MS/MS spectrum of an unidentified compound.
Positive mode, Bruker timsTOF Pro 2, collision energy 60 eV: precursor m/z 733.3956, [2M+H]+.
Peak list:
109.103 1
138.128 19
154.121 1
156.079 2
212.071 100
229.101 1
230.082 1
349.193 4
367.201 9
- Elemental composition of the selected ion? C44H53N4O6+
- State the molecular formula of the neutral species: C22H26N2O3
- Structure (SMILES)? O=C(c1cccc(OCc2cccnc2)c1)N1CCC(O)C2CCCCC21
